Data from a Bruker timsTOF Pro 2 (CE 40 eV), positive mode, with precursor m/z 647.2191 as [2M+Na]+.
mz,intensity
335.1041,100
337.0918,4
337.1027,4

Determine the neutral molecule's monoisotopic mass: 312.1144. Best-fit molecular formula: C14H20N2O4S. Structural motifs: amide, sulfonamide, pyrrolidine, furan. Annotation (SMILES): c1cc2c(o1)CCCC2NC(=O)C1CCCN1S(C)(=O)=O. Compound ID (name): 1-methanesulfonyl-N-(4,5,6,7-tetrahydro-1-benzofuran-4-yl)pyrrolidine-2-carboxamide.
